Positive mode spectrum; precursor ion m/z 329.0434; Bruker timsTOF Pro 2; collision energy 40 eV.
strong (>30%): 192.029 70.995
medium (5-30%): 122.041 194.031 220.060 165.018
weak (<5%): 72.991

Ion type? [M+H]+. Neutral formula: C13H13FN2O3S2. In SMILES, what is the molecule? CC(C(N)=O)S(=O)(=O)Cc1csc(-c2ccc(F)cc2)n1.
